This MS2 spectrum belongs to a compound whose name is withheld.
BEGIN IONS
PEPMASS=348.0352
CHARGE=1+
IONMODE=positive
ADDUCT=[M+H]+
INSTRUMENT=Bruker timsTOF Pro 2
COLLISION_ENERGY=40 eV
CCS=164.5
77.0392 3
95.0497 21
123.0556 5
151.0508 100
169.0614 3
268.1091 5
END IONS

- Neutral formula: C15H14BrN3O2
- Can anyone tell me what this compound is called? 4-(6-bromo-2,3-dihydro-1H-indole-1-carbonyl)-5,6-dimethyl-2,3-dihydropyridazin-3-one
- Predicted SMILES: Cc1n[nH]c(=O)c(C(=O)N2CCc3ccc(Br)cc32)c1C
